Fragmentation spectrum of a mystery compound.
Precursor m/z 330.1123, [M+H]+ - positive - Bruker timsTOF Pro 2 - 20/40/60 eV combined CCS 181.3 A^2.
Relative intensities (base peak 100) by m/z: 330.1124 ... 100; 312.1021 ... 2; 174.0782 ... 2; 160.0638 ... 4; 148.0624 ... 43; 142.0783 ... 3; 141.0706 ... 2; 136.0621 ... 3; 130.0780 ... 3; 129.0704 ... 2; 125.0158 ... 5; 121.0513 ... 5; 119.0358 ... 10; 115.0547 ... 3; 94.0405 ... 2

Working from [M+H]+: M = 330.1123 - 1.0073 = 329.1050 Da.
Mass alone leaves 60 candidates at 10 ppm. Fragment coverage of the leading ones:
C11H13F2N7O3 +0.7 ppm, 100%
C12H17FN5O3P -0.9 ppm, 98%
C16H16ClN5O +2.1 ppm, 100%
C15H16N5O2P +2.6 ppm, 100%
C11H13F2N7O3 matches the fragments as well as C16H16ClN5O; still, the formula is C16H16ClN5O (+2.1 ppm, RDBE 11).
Main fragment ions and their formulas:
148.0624 C6H6N5+, loss of C10H11ClO
125.0158 C7H6Cl+, loss of C9H11N5O; chlorobenzyl
121.0513 C5H5N4+, loss of C11H12ClNO
119.0358 C5H3N4+, loss of C11H14ClNO
Verdict: C(O)C1CN(c2ncnc3nc[nH]c23)CC1c1ccc(Cl)cc1 (formula C16H16ClN5O).
